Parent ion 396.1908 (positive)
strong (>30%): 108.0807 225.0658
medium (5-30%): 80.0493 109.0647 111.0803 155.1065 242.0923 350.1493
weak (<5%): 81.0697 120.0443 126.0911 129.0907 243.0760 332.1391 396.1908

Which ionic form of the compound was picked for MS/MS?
[M+H]+
Formula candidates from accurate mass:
C19H29ClF3NO2 (-0.9 ppm), C22H25N3O4 (-2.5 ppm), C15H30F4NO4P (-3.4 ppm), C10H22F5N9O2 (+4.7 ppm); 42 CHNOPSFCl formulas within 5 ppm
Empirical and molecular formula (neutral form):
C22H25N3O4
Calculated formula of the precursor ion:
C22H26N3O4+
Predicted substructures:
amide; benzene ring; pyridine
Structure, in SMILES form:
C1CCC2(O1)C(NC(=O)c1cccc(NC(=O)c3cccnc3)c1)CC2OCC
Which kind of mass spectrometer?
Orbitrap ID-X
CE:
NCE 20%
